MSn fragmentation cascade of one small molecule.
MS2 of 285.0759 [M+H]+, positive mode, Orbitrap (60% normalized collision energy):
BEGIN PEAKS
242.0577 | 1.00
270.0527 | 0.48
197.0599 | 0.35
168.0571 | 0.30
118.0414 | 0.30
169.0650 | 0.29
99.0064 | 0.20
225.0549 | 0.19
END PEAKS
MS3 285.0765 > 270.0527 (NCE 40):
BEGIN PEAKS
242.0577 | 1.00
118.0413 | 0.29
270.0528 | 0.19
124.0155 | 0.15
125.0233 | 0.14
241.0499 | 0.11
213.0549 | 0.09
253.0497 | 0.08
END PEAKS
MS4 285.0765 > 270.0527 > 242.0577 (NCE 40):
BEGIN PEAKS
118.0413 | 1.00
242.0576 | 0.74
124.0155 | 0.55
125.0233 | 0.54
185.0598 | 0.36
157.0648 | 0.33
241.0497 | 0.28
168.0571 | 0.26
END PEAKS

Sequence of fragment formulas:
C16H13O5+ -(CH3)-> C15H10O5+ -(CO)-> C14H10O4+
Q: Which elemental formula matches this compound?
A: C16H12O5
Q: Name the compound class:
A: Isoflavonoids / Isoflav-2-enes
Q: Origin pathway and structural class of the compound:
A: Shikimates and Phenylpropanoids > Isoflavonoids > Isoflavones
Q: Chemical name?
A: Glycitein
Q: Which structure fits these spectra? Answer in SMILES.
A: c1(O)cc2occ(-c3ccc(O)cc3)c(=O)c2cc1OC
Q: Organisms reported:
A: Pueraria montana, Glycine max, Trifolium pratense
